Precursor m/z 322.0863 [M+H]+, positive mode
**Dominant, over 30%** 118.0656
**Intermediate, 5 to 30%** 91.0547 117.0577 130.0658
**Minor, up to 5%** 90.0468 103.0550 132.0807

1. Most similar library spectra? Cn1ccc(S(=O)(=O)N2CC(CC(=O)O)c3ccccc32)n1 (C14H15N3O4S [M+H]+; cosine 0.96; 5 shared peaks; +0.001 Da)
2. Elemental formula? C14H15N3O4S
3. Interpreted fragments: 130.0658 C9H8N+; 118.0656 C8H8N+; 117.0577 C8H7N+; 91.0547 C7H7+
4. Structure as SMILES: Cc1ncc(S(=O)(=O)N2CC(CC(=O)O)c3ccccc32)[nH]1
5. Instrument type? Bruker timsTOF Pro 2
6. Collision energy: 60 eV
7. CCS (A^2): 166.9
